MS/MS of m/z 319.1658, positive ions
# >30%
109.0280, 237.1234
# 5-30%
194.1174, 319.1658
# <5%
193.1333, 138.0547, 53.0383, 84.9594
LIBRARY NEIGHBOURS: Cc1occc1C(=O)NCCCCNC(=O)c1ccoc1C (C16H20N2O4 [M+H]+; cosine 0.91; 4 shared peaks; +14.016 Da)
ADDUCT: [M+H]+
FORMULA: C17H22N2O4
FRAGMENTS: 237.1234 C12H17N2O3+, 194.1174 C11H16NO2+, 193.1333 C11H17N2O+, 138.0547 C7H8NO2+, 109.0280 C6H5O2+
RDBE: 8
SMILES: Cc1ccc(C(=O)NCC(C)(C)CNC(=O)c2ccc(C)o2)o1
INSTRUMENT: Orbitrap ID-X
COLLISION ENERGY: NCE 20/30/60 merged
